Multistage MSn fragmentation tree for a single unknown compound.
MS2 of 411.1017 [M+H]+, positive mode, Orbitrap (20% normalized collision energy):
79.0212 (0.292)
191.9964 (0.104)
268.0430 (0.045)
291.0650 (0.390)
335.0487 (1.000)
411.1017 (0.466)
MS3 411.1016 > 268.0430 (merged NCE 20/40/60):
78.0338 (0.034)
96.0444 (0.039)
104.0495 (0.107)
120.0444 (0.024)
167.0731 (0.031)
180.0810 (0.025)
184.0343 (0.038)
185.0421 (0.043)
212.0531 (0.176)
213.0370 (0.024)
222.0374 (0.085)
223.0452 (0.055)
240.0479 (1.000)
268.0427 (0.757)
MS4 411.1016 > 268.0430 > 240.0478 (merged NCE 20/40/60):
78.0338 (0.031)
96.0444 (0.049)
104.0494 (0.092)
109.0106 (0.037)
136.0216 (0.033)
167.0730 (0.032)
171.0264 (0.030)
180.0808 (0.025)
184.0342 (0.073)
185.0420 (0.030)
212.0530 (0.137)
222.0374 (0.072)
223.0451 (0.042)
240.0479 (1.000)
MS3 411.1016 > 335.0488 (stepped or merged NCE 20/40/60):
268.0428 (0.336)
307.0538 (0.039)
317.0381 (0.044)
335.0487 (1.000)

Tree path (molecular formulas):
C21H19N2O5S+ -(C6H9NO3)-> C15H10NO2S+ -(CO)-> C14H10NOS+
C21H19N2O5S+ -(C3H8O2)-> C18H11N2O3S+
- Formula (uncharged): C21H18N2O5S
- Any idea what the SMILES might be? COCCOC(=O)C1=C(N)Oc2c(c(=O)sc3ccccc23)C1c1cccnc1
- Assigned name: 2-methoxyethyl 2-amino-5-oxo-4-(3-pyridinyl)-4H,5H-thiochromeno[4,3-b]pyran-3-carboxylate
